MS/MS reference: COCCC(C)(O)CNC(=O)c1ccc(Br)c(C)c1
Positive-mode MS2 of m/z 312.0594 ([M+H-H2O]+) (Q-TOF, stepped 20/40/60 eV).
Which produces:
  84.0810:110 C5H10N+
  89.0388:48 C7H5+
  90.0464:185 C7H6+
  109.0666:62
  168.9651:647 C7H6Br+
  196.9605:999 C8H6BrO+
  280.0338:243 C13H15BrNO+
  312.0574:66 C14H19BrNO2+
CCS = 164.1
